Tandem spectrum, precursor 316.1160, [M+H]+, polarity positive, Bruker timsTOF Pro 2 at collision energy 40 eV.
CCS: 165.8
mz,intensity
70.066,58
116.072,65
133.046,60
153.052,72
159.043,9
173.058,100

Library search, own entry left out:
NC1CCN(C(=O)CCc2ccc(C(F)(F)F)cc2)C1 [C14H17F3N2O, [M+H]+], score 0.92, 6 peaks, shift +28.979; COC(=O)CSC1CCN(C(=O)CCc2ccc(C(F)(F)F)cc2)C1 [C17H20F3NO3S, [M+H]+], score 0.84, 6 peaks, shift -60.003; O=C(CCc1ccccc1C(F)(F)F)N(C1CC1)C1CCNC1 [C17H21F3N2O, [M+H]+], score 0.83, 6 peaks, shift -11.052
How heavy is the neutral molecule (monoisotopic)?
315.1082
Candidate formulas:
C10H14FN7O4 (-1.3 ppm), C15H16F3NO3 (+1.6 ppm), C12H23ClFNO3S (+5.1 ppm), C10H19F2N3O4S (+7.3 ppm), C13H16ClF2N5 (+7.9 ppm); 49 CHNOPSFCl formulas within 10 ppm
MolecularFormula:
C15H16F3NO3
Fingerprint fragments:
70.066 = pyrrolinium (proline/pyrrolidine immonium)
Compound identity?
1-{3-[4-(trifluoromethyl)phenyl]propanoyl}pyrrolidine-2-carboxylic acid
Enter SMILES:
O=C(O)C1CCCN1C(=O)CCc1ccc(C(F)(F)F)cc1
